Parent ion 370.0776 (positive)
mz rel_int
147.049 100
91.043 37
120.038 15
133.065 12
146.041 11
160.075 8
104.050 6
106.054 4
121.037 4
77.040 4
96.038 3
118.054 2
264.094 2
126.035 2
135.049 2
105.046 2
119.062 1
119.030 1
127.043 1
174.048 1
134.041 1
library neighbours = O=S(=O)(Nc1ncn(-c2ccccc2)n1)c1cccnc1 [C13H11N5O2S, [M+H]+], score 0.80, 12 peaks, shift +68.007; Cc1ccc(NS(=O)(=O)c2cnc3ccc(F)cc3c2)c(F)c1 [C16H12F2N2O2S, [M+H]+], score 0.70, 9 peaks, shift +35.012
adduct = [M+H]+
neutral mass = 369.0696
formula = C17H12FN5O2S
fragments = 146.041 C9H5FN+
rdbe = 14
smiles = O=S(=O)(Nc1ncn(-c2ccccc2)n1)c1cnc2ccc(F)cc2c1
instrument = Bruker timsTOF Pro 2
collision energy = 60 eV
ccs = 188.7
